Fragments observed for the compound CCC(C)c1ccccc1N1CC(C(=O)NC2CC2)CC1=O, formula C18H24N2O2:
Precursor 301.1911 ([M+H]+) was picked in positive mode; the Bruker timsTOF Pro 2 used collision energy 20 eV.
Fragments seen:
| peak | Product m/z | int |
| ----- | ----- | ----- |
| 1 | 106.066 | 0.41 |
| 2 | 140.071 | 0.25 |
| 3 | 160.077 | 0.03 |
| 4 | 162.129 | 0.85 |
| 5 | 188.071 | 0.03 |
| 6 | 245.129 | 1.00 |
| 7 | 301.191 | 0.46 |
Collision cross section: 172.7
